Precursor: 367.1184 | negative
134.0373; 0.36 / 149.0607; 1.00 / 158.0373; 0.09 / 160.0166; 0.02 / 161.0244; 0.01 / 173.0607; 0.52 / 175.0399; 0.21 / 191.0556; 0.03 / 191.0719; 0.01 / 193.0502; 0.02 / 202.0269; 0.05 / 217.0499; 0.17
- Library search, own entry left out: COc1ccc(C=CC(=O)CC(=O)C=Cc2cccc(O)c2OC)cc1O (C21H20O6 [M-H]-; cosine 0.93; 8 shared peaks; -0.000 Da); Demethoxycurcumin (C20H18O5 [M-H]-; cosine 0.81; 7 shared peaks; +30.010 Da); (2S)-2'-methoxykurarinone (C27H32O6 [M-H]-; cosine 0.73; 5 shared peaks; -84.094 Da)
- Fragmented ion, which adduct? [M-H]-
- State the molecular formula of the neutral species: C21H20O6
- Major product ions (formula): 217.0499 C12H9O4-; 202.0269 C11H6O4-; 175.0399 C10H7O3-; 173.0607 C11H9O2-; 158.0373 C10H6O2-; 149.0607 C9H9O2-; 134.0373 C8H6O2-
- Neutral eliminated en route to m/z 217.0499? C9H10O2
- Ontology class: Diarylheptanoids / Linear diarylheptanoids
- NP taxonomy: Shikimates and Phenylpropanoids / Diarylheptanoids / Linear diarylheptanoids
- Library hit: (1E,4Z,6E)-5-hydroxy-1,7-bis(4-hydroxy-3-methoxyphenyl)hepta-1,4,6-trien-3-one
- Resolved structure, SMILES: COc1cc(C=CC(=O)C=C(O)C=Cc2ccc(O)c(OC)c2)ccc1O
- Which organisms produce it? Curcuma longa, Curcuma zedoaria, Curcuma xanthorrhiza, among others
- Instrument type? Orbitrap ID-X
- Collision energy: 30% (normalized)
